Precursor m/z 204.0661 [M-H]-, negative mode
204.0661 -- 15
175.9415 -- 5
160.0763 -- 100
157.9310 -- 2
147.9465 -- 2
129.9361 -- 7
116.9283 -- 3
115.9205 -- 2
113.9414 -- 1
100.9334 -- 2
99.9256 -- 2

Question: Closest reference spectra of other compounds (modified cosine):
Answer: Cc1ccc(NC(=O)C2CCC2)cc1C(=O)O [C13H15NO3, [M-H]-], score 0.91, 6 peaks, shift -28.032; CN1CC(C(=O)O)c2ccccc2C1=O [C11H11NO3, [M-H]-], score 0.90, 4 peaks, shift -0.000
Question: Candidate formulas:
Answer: C9H13F2NS (-1.5 ppm), C6H12ClN5O (+1.7 ppm), C5H12N5O2P (+2.5 ppm), C11H11NO3 (-2.5 ppm), C6H11F4NO2 (+3.8 ppm)
Question: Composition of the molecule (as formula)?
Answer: C11H11NO3
Question: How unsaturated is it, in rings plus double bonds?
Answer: 7
Question: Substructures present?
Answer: carboxylic acid, amide, benzene ring
Question: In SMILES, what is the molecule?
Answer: O=C(O)c1ccc(C(=O)NC2CC2)cc1
Question: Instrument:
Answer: Orbitrap ID-X
Question: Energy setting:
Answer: 20% (normalized)
